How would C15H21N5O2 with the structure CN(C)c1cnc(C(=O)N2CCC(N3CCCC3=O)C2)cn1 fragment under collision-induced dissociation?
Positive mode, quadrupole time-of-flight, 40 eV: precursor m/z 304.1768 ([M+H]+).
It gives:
95.061,1.00 / 150.067,0.58 / 122.072,0.33 / 80.037,0.12
Collision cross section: 171.1
